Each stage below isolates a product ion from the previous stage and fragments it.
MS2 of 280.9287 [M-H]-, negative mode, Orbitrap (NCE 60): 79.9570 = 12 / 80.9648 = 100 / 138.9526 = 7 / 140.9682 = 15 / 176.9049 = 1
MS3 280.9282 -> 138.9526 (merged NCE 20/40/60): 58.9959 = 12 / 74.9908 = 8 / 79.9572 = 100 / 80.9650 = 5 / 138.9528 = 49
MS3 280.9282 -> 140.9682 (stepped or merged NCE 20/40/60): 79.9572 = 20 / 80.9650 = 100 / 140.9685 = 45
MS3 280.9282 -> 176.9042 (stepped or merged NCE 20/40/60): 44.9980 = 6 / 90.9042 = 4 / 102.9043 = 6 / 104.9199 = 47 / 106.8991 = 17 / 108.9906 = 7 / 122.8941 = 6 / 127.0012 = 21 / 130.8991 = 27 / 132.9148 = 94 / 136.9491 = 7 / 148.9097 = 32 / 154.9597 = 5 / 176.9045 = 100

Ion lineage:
C4H9O6S4- -(C2H6O3S2)-> C2H3O3S2-
C4H9O6S4- -(C2H4O3S2)-> C2H5O3S2-
Neutral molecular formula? C4H10O6S4. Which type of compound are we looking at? Organosulfonic acids and derivatives. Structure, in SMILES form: O=S(=O)(O)CCSSCCS(=O)(=O)O.
